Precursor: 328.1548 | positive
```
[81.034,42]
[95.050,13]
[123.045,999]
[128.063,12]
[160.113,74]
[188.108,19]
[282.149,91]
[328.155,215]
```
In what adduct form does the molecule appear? [M+H]+
Identify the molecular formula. C19H21NO4
Write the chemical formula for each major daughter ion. 282.149 C18H20NO2+, 160.113 C11H14N+, 123.045 C7H7O2+
Which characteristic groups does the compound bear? carboxylic acid; amide; benzene ring; piperidine; furan
2D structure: c1ccc(C2(C(=O)O)CCN(C(=O)c3cc(C)oc3C)CC2)cc1
Instrument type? Bruker timsTOF Pro 2
Energy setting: stepped 20/40/60 eV
CCS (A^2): 180.6
